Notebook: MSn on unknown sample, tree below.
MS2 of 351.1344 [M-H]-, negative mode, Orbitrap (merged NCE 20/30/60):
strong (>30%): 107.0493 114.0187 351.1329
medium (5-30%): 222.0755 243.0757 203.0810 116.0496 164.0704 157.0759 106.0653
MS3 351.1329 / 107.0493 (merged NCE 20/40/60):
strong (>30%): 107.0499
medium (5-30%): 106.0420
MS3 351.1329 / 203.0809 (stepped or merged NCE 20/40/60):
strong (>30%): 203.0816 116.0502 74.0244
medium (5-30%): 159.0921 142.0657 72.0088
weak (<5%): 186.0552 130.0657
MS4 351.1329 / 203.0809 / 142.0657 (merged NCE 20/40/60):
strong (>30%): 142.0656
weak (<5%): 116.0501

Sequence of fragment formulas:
C20H19N2O4-, minus C13H12N2O3 gives C7H7O-
formula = C20H20N2O4
class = Amino acids, peptides, and analogues
smiles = Cc1ccccc1OCC(=O)NC(Cc1c[nH]c2ccccc12)C(=O)O
name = 3-indol-3-yl-2-[2-(2-methylphenoxy)acetylamino]propanoic acid
